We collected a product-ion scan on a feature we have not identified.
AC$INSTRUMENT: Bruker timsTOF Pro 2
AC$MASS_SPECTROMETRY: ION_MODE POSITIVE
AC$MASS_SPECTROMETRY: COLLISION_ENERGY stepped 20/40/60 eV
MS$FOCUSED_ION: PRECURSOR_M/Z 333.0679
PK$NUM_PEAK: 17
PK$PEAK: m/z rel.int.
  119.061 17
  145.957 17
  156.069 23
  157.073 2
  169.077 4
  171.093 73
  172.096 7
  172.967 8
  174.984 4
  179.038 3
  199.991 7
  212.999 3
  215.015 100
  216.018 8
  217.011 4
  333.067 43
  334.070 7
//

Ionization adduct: [M+H]+
What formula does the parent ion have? C16H15Cl2N4+
Determine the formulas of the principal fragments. 215.015 C9H9Cl2N2+; 199.991 C8H6Cl2N2+; 174.984 C6H5Cl2N2+; 172.967 C6H3Cl2N2+; 171.093 C11H11N2+; 156.069 C10H8N2+; 145.957 C5H2Cl2N+
Anyone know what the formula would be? C16H14Cl2N4
Proposed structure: Clc1cnc(N2CCCC2c2nc3ccccc3[nH]2)c(Cl)c1
